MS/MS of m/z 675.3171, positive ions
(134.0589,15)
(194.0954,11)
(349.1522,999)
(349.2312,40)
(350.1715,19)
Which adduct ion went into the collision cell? [2M+Na]+
Neutral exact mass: 326.1630
MolecularFormula: C19H22N2O3
Structure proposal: CC1(C(=O)O)CCN(C(=O)c2cccn2CCc2ccccc2)C1
Which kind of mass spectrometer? Bruker timsTOF Pro 2
CE: 40 eV
CCS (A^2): 240.9
